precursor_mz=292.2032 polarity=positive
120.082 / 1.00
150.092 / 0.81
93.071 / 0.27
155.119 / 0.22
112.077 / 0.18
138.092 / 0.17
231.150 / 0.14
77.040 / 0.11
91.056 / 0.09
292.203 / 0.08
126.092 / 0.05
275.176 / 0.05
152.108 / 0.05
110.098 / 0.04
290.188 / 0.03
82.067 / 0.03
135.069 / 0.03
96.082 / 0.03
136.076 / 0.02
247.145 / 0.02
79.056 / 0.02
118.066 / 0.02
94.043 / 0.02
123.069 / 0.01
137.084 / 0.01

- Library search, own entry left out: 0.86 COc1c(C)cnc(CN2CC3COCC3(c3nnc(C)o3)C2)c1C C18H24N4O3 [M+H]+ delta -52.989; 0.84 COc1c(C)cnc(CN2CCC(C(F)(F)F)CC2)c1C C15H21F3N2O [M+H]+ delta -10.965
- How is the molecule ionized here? [M+H]+
- Based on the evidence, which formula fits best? C16H25N3O2
- Give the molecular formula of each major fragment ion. 150.092 C9H12NO+; 120.082 C8H10N+; 93.071 C7H9+
- Predicted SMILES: Cc1c(CN2CCC(CC(N)=O)CC2)ncc(C)c1OC
- Which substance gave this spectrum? 2-{1-[(4-methoxy-3,5-dimethylpyridin-2-yl)methyl]piperidin-4-yl}acetamide
- MS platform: Bruker timsTOF Pro 2
- Energy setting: 40 eV
